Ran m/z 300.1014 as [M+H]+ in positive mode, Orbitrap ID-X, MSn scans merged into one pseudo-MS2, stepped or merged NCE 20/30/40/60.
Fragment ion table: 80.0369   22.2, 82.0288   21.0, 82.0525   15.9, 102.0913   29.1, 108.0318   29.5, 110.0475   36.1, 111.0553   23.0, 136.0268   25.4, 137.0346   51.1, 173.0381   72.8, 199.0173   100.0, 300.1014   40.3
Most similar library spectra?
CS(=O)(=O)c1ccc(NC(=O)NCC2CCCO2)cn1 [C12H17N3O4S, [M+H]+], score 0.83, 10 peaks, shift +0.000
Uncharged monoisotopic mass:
299.0940
Determine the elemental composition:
C12H17N3O4S
What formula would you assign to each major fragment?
199.0173 C7H7N2O3S+; 173.0381 C6H9N2O2S+; 111.0553 C5H7N2O+; 110.0475 C5H6N2O+; 108.0318 C5H4N2O+; 102.0913 C5H12NO+; 82.0288 C4H4NO+; 80.0369 C4H4N2+
Structure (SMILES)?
O=S(C)(=O)c1ccc(NC(=O)NC2CCOCC2)cn1
